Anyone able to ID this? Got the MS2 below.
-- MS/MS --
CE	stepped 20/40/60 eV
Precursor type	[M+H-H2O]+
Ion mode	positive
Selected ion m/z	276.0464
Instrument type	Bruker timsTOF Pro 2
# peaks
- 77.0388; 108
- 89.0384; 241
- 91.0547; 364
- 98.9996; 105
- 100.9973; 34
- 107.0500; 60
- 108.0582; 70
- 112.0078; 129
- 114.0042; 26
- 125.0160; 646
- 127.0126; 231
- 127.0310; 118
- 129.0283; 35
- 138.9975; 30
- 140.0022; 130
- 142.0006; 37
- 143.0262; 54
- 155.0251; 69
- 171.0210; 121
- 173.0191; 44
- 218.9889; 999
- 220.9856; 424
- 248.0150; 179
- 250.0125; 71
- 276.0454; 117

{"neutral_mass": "293.0489", "precursor_ion": "C11H15ClNO3S+", "fragments": "218.9889 C8H8ClO3S+; 125.0160 C7H6Cl+; 91.0547 C7H7+", "diagnostic_ions": "125.0160 = chlorobenzyl, 77.0388 = phenyl", "formula": "C11H16ClNO4S", "rdbe": "4", "groups": "alcohol, methoxy, sulfonamide, benzene ring, aryl chloride", "name": "5-chloro-N-(3-hydroxypropyl)-2-methoxy-4-methylbenzene-1-sulfonamide", "smiles": "COc1cc(C)c(Cl)cc1S(=O)(=O)NCCCO"}
